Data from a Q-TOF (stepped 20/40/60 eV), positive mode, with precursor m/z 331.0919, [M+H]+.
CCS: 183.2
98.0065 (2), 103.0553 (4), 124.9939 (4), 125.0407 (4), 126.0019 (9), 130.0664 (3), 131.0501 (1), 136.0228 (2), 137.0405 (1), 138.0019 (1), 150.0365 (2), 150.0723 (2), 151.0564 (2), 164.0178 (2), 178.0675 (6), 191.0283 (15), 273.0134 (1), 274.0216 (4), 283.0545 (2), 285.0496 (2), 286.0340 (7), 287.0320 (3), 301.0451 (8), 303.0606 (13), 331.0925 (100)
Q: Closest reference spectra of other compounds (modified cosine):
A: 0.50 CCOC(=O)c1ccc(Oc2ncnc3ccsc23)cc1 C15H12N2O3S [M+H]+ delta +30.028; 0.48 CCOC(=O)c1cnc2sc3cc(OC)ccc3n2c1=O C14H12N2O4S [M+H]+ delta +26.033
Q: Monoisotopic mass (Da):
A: 330.0838
Q: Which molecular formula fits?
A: C17H15FN2O2S
Q: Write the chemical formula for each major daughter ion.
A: 303.0606 C15H12FN2O2S+, 301.0451 C15H10FN2O2S+, 286.0340 C15H9FNO2S+
Q: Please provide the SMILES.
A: [nH]1c(C(C)=Cc2ccc(OCC)c(F)c2)nc2sccc2c1=O
